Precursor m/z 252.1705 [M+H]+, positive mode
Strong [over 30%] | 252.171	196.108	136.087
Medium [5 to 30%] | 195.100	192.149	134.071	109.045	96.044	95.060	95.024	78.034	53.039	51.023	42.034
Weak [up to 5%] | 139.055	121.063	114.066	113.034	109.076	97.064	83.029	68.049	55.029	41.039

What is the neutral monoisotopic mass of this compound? 251.1634. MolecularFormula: C13H21N3O2. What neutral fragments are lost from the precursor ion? C4H8 (butene) to 196.108. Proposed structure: C1c2nnc(CC(C)(C)C)n2CCC1C(=O)OC. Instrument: Orbitrap ID-X, MSn scans merged into one pseudo-MS2. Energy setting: stepped or merged NCE 20/40/60.
